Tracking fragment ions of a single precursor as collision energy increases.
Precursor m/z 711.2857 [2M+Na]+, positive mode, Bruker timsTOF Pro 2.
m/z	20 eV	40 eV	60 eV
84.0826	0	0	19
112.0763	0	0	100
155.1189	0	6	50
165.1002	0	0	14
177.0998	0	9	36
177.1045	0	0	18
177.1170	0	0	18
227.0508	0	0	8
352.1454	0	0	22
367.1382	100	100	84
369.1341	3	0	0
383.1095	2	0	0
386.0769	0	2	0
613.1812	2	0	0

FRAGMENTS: 177.0998 C8H14N2NaO+; 165.1002 C7H14N2NaO+; 155.1189 C8H15N2O+; 112.0763 C6H10NO+; 84.0826 C5H10N+
FORMULA: C17H20N4O4
SMILES: CN(CCN1CCCC1=O)Cc1nc(-c2ccc3c(c2)OCO3)no1
